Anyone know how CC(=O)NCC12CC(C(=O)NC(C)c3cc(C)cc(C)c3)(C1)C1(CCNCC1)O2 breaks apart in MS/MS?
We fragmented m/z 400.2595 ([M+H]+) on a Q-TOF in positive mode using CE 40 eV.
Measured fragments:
221.129 = 7 <C12H17N2O2+>
207.150 = 4 <C12H19N2O+>
205.135 = 8 <C12H17N2O+>
204.103 = 5 <C12H14NO2+>
191.119 = 8 <C11H15N2O+>
180.103 = 12 <C10H14NO2+>
174.093 = 36 <C11H12NO+>
162.093 = 38 <C10H12NO+>
150.092 = 4 <C9H12NO+>
148.113 = 16 <C10H14N+>
146.097 = 16 <C10H12N+>
145.066 = 4 <C10H9O+>
136.113 = 5 <C9H14N+>
133.102 = 100 <C10H13+>
131.087 = 6 <C10H11+>
119.086 = 17 <C9H11+>
117.071 = 7 <C9H9+>
105.070 = 6 <C8H9+>
91.055 = 6 <C7H7+>
Ion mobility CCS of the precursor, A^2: 203.8
